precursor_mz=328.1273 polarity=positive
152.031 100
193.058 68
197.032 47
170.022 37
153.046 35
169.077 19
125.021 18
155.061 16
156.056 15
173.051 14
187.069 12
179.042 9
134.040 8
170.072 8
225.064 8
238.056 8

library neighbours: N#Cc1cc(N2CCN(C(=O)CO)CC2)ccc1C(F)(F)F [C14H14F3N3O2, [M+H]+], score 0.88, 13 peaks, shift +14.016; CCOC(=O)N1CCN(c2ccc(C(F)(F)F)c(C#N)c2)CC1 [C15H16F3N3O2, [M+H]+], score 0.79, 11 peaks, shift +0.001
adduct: [M+H]+
neutral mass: 327.1195
formula: C15H16F3N3O2
groups: amide; alcohol; aniline nitrogen; nitrile; benzene ring; piperazine; trifluoromethyl
smiles: CC(O)C(=O)N1CCN(c2ccc(C(F)(F)F)c(C#N)c2)CC1
name: 5-[4-(2-hydroxypropanoyl)piperazin-1-yl]-2-(trifluoromethyl)benzonitrile
instrument: Bruker timsTOF Pro 2
collision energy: 60 eV
ccs: 176.5
